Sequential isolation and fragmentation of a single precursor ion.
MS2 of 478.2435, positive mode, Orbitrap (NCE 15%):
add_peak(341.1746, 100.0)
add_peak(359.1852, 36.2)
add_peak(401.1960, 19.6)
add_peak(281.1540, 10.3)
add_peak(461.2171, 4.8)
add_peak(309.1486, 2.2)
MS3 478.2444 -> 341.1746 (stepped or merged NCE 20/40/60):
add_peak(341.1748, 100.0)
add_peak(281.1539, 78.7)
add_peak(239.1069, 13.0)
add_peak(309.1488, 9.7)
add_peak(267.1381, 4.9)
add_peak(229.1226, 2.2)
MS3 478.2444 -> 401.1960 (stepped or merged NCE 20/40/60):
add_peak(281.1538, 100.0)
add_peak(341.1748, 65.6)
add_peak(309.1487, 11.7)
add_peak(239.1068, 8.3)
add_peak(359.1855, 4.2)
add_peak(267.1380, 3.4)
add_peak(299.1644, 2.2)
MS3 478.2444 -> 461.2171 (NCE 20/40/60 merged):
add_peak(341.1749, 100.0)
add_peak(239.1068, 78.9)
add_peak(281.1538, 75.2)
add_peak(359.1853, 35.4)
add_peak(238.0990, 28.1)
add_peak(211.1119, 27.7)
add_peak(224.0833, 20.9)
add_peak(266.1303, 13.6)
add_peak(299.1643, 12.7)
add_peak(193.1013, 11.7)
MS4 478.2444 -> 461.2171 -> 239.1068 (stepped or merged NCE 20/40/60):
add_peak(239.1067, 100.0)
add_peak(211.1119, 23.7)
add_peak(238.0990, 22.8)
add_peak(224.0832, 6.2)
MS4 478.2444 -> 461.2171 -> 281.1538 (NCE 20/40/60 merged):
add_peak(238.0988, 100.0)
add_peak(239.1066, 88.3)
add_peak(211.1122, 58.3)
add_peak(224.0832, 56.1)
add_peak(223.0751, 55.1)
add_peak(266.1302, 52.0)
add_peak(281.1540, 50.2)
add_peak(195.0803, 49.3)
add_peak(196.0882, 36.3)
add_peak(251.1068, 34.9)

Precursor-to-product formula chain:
C25H36NO8+ -(C4H11NO4)-> C21H25O4+
C25H36NO8+ -(C2H7NO2)-> C23H29O6+
C25H36NO8+ -(H3N)-> C25H33O8+ -(C9H18O6)-> C16H15O2+
C25H36NO8+ -(H3N)-> C25H33O8+ -(C6H12O6)-> C19H21O2+
adduct	[M+NH4]+
formula	C25H32O8
smiles	COC(=O)C1(C)CCC(OC(C)=O)C2(C)c3c(O)cc(C(C)C)cc3C(=O)C(OC(C)=O)C12
